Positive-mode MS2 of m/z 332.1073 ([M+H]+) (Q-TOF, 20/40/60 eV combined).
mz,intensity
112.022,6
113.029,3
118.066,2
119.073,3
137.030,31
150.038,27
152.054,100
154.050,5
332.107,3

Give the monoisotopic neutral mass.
331.0991
Which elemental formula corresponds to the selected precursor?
C16H18N3O3S+
Formula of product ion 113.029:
C5H7NS+
Empirical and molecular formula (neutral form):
C16H17N3O3S
Predicted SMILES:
Cc1csc(C(NC(=O)c2ccc(C(=O)O)c(C)n2)C2CC2)n1
